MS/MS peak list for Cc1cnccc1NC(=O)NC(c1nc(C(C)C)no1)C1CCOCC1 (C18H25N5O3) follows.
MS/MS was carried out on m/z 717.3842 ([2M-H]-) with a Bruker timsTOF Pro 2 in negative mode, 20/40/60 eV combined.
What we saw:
strong (>30%): 107.0620 [C6H7N2-] 358.1885 [C18H24N5O3-]
medium (5-30%): 181.0637
weak (<5%): 181.0669 250.1190 [C12H16N3O3-]
CCS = 261.7
